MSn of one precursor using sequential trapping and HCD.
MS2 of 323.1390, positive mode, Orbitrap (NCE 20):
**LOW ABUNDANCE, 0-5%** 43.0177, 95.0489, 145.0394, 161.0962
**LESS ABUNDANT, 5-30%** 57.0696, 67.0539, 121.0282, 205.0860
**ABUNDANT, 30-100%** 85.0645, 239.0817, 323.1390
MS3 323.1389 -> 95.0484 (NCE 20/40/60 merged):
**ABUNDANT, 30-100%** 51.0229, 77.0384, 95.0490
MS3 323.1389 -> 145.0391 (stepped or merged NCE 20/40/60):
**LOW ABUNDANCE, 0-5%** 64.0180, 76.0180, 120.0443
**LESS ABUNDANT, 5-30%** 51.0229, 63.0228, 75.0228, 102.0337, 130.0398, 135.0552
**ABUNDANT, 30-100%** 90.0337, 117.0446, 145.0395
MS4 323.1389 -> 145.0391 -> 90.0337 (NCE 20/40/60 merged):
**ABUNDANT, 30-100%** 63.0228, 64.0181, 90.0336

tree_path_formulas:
C19H19N2O3+ -(C13H12N2O2)-> C6H7O+
C19H19N2O3+ -(C11H14O2)-> C8H5N2O+ -(C2HNO)-> C6H4N+
ADDUCT	[M+H]+
FORMULA	C19H18N2O3
SMILES	N#Cc1ccccc1NC(=O)c1ccc(OCC2CCCO2)cc1
